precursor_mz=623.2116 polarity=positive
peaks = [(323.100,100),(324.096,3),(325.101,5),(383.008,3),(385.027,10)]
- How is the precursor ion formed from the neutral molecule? [2M+Na]+
- Assigned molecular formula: C16H16N2O4
- Precursor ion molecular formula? C32H32N4NaO8+
- MS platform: Bruker timsTOF Pro 2
- CE: 20 eV
- Collision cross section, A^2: 254.0
